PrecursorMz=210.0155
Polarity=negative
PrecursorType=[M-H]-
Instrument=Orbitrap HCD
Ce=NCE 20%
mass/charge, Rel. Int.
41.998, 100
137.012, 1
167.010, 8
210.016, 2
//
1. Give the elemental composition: C7H5N3O5
2. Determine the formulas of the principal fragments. 167.010 C6H3N2O4-; 41.998 CNO-
3. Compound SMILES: NC(=O)c1cc([N+](=O)[O-])cc([N+](=O)[O-])c1
4. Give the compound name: 3,5-Dinitrobenzamide
